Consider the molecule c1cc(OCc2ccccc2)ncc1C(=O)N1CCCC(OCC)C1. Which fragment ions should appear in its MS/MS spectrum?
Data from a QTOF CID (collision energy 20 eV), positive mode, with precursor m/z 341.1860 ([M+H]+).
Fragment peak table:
84.081 / 4
91.054 / 100
112.076 / 2
112.112 / 2
128.071 / 10
128.108 / 2
156.103 / 16
212.071 / 60
220.170 / 5
295.145 / 6
341.187 / 41
Collision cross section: 186.7
